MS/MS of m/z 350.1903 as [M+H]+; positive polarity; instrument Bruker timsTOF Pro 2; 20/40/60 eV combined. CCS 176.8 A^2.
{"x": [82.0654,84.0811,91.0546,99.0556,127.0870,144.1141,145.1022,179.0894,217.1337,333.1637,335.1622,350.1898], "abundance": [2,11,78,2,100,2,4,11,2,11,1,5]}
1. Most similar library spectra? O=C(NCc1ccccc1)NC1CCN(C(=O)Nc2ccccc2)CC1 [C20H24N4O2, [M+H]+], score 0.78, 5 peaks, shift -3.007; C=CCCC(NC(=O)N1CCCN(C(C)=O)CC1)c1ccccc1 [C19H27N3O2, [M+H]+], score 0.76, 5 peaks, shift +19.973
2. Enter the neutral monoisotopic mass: 349.1824
3. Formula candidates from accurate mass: C18H27N3O2S (+1.8 ppm), C13H22F3N7O (-2.2 ppm), C17H32ClNO2S (-3.4 ppm), C16H26F3N3S (+8.8 ppm), C14H23N9S (+9.5 ppm); 40 CHNOPSFCl formulas within 10 ppm
4. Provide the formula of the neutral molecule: C18H27N3O2S
5. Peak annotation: 127.0870 C6H11N2O+; 91.0546 C7H7+; 84.0811 C5H10N+
6. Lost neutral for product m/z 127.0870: C12H17NOS
7. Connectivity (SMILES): CC(C)C(SCc1ccccc1)C(=O)NC1CCN(C(N)=O)CC1
